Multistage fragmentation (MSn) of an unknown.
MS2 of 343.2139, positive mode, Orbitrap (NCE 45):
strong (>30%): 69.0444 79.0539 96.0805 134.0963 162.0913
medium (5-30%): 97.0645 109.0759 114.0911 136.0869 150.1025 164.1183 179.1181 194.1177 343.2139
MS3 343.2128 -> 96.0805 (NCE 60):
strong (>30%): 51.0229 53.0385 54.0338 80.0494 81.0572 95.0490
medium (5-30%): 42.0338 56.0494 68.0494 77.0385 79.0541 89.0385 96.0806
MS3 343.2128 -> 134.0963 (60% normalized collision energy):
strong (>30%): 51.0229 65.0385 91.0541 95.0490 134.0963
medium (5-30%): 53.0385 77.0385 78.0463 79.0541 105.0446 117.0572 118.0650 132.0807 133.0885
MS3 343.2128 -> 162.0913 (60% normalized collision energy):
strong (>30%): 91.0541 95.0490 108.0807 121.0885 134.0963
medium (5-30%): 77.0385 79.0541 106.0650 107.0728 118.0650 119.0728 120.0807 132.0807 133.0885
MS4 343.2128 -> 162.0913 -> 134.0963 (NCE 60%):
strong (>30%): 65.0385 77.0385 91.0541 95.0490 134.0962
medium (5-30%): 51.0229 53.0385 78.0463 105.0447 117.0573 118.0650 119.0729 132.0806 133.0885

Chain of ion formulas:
C19H27N4O2+ -(C13H17N3O2)-> C6H10N+
C19H27N4O2+ -(C10H15N3O2)-> C9H12N+
C19H27N4O2+ -(C9H15N3O)-> C10H12NO+ -(CO)-> C9H12N+
Which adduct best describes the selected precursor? [M+H]+. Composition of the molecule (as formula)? C19H26N4O2. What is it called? rac-3-(2,6-dimethylpyridin-4-yl)-N-[(1R,2R)-2-hydroxy-4-[(1H-pyrazol-1-yl)methyl]cyclopentyl]propanamide. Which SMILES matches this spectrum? C(CC(=O)NC1CC(Cn2cccn2)CC1O)c1cc(C)nc(C)c1.
